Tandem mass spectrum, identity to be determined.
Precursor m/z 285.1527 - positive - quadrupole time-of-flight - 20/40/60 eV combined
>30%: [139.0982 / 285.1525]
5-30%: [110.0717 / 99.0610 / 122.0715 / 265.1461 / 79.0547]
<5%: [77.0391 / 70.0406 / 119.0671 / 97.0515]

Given [M+H]+, one obtains M = 285.1527 - 1.0073 = 284.1454 Da.
19 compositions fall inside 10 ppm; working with C13H18F2N4O (+2.0 ppm; RDBE 6).
Formulas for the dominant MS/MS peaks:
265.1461 C13H18FN4O+, loss of hydrogen fluoride (FH)
139.0982 C6H11N4+, loss of C7H8F2O
122.0715 C6H8N3+, loss of C7H11F2NO
110.0717 C5H8N3+, loss of C8H11F2NO
99.0610 C6H8F+, loss of C7H11FN4O
79.0547 C6H7+, loss of C7H12F2N4O
77.0391 C6H5+, loss of C7H14F2N4O
Putative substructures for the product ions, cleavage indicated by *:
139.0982 *NCc1nncn1C1CC1
122.0715 *Cc1nncn1C1CC1
110.0717 *c1nncn1C1CC1
Assigned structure O=C(NCc1nncn1C1CC1)C1CCCC(F)(F)C1; molecular formula C13H18F2N4O.
